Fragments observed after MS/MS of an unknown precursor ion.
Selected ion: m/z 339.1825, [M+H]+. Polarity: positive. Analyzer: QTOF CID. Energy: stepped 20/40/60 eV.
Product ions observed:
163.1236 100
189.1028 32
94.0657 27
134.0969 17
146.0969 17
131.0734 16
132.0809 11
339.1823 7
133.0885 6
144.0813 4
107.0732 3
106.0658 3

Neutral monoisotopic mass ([M+H]+): 339.1825 - 1.0073 = 338.1752 Da
Candidate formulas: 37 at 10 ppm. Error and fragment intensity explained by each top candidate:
C16H23FN4O3 -0.6 ppm, 100%
C19H22N4O2 +2.8 ppm, 98%
C12H19FN10O +7.4 ppm, 100%
Tie-break: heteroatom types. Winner C19H22N4O2 (+2.8 ppm, RDBE 11); runner-up C16H23FN4O3 needs more element kinds.
Here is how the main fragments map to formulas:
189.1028 C11H13N2O+, loss of C8H10N2O
163.1236 C10H15N2+, loss of C9H8N2O2
146.0969 C10H12N+, loss of C9H11N3O2
134.0969 C9H12N+, loss of C10H11N3O2
132.0809 C9H10N+, loss of C10H13N3O2
131.0734 C9H9N+, loss of C10H14N3O2
94.0657 C6H8N+, loss of C13H15N3O2
For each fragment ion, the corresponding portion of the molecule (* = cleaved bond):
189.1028 *C(=O)N1CCCC1c1cccc(C)n1
163.1236 *N1CCCC1c1cccc(C)n1
146.0969 *CCCC(*)c1cccc(C)n1
134.0969 *CCC(*)c1cccc(C)n1
Matched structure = N-[(4-carbamoylphenyl)methyl]-2-(6-methylpyridin-2-yl)pyrrolidine-1-carboxamide, C19H22N4O2, Cc1cccc(C2CCCN2C(=O)NCc2ccc(C(N)=O)cc2)n1
Some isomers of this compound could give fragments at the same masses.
